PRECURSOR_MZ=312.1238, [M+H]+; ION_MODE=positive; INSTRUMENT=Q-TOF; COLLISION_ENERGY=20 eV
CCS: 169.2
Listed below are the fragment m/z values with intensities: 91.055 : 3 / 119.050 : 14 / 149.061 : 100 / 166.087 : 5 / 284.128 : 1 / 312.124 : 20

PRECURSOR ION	C18H18NO4+
FORMULA	C18H17NO4
NAME	N-[2-(1,3-dioxaindan-5-yl)ethyl]-2,3-dihydro-1-benzofuran-2-carboxamide
SMILES	O=C(NCCc1ccc2c(c1)OCO2)C1Cc2ccccc2O1
